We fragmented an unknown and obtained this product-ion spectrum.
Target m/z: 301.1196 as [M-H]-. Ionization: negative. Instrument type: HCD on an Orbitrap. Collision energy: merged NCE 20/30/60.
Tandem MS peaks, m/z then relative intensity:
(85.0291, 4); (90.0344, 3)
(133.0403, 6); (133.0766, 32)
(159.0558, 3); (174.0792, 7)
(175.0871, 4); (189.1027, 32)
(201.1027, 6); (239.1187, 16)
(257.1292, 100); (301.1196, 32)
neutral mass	302.1267
precursor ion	C16H17N2O4-
fragments	257.1292 C15H17N2O2-, 239.1187 C15H15N2O-, 201.1027 C12H13N2O-, 189.1027 C11H13N2O-, 174.0792 C10H10N2O-, 133.0766 C8H9N2-, 133.0403 C7H5N2O-, 85.0291 C4H5O2-
neutral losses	CO2 (carbon dioxide) to 257.1292
formula	C16H18N2O4
rdbe	9
groups	carboxylic acid; amide; lactam; benzene ring
smiles	C1(C(=O)O)(C(=O)Nc2cccc(N3CCCCC3=O)c2)CC1
